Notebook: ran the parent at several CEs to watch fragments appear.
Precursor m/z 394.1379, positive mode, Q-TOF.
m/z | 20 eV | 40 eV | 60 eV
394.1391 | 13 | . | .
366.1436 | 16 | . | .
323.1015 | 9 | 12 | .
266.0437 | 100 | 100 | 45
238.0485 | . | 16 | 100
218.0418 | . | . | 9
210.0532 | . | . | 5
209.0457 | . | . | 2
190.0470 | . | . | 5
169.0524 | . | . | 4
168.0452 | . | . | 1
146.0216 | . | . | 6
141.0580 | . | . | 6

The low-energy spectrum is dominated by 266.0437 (C13H7F3NO2+), the high-energy spectrum by 238.0485 (C12H7F3NO+).
ADDUCT	[M+H]+
FRAGMENTS	366.1436 C18H19F3N3O2+, 323.1015 C16H14F3N2O2+, 266.0437 C13H7F3NO2+, 238.0485 C12H7F3NO+
FORMULA	C19H18F3N3O3
NAME	3-methyl-4-(4-{[5-(trifluoromethyl)pyridin-2-yl]oxy}benzoyl)-1,4-diazepan-2-one
SMILES	CC1C(=O)NCCCN1C(=O)c1ccc(Oc2ccc(C(F)(F)F)cn2)cc1
